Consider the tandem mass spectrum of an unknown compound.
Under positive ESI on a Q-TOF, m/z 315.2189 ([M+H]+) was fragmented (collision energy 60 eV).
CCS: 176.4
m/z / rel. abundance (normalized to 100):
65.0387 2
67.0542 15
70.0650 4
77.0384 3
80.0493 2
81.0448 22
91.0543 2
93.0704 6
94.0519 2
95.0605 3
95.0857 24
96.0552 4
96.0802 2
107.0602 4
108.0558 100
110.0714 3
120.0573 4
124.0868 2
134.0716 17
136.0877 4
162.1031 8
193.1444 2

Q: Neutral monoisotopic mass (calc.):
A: 314.2107
Q: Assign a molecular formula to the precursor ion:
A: C18H27N4O+
Q: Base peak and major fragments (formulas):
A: 108.0558 C5H6N3+; 95.0857 C7H11+; 81.0448 C4H5N2+
Q: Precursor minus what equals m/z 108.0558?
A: C13H21NO
Q: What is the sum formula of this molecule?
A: C18H26N4O
Q: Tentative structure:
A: CC1CC=CCC1C(=O)N(C)C1CCN(c2cccnn2)CC1
